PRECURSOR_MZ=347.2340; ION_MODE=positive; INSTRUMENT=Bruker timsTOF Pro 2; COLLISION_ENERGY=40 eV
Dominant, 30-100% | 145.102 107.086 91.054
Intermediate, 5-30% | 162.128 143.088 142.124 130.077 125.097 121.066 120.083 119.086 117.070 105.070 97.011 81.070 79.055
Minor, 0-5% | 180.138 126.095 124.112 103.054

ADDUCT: [M+H]+
NEUTRAL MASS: 346.2256
FORMULA: C20H30N2O3
DIAGNOSTIC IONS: 91.054 = benzyl/tropylium
GROUPS: alcohol; urea; benzene ring
SMILES: CC(O)CC(CNC(=O)NC1CCCC2OCCC12)c1ccccc1
